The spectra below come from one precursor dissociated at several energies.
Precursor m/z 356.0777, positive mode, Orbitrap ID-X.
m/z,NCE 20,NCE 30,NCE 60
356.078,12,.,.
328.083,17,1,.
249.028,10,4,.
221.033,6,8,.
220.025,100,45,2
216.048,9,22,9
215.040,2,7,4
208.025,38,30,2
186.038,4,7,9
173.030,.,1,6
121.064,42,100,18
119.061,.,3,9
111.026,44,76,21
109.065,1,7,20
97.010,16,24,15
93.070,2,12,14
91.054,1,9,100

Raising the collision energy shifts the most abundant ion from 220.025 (C11H10NS2+) to 91.054 (C7H7+).
- Which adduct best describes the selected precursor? [M+H-H2O]+
- Write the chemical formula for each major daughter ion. 328.083 C18H18NOS2+, 220.025 C11H10NS2+, 208.025 C10H10NS2+, 121.064 C8H9O+, 111.026 C6H7S+, 109.065 C7H9O+, 97.010 C5H5S+, 93.070 C7H9+
- What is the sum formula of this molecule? C19H19NO3S2
- In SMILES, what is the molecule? Cc1ccccc1OCC(=O)NCC(O)(c1cccs1)c1cccs1
